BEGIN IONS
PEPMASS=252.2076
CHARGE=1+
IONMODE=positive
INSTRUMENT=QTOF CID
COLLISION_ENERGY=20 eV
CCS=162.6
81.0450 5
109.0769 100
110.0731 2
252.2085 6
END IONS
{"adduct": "[M+H]+", "neutral_mass": "251.1998", "formula": "C14H25N3O", "fragments": "109.0769 C6H9N2+; 81.0450 C4H5N2+", "smiles": "CCn1cc(CNCC2CCOC2C(C)C)cn1"}
